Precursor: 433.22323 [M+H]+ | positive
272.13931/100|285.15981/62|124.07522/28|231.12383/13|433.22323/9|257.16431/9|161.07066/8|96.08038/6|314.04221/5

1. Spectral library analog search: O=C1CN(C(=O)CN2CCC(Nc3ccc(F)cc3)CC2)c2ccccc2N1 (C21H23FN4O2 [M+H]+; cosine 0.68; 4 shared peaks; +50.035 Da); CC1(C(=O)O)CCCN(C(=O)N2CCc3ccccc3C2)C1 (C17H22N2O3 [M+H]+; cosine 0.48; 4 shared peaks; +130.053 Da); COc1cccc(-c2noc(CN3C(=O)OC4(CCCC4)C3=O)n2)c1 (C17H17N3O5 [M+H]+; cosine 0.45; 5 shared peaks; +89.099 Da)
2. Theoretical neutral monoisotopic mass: 432.2161
3. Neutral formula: C25H28N4O3
4. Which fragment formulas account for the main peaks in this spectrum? 272.13931 C15H18N3O2+, 257.16431 C16H21N2O+, 124.07522 C7H10NO+
5. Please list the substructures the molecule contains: amide, methoxy, tertiary amine, benzene ring, piperidine
6. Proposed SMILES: COc1ccc(-c2noc(C3CCN(CC(=O)Nc4ccc5c(c4)CCC5)CC3)n2)cc1
7. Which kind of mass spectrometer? Orbitrap ID-X
8. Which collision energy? NCE 30
